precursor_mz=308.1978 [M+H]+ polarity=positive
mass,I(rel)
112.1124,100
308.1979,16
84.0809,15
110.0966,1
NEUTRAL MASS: 307.1896
FORMULA: C16H25N3O3
SMILES: CCOC(=O)c1cc(NC(=O)C2CCCCN2CC)cn1C
NAME: ethyl 4-(1-ethylpiperidine-2-amido)-1-methyl-1H-pyrrole-2-carboxylate
INSTRUMENT: Bruker timsTOF Pro 2
COLLISION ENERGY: 20/40/60 eV combined
CCS: 176.5
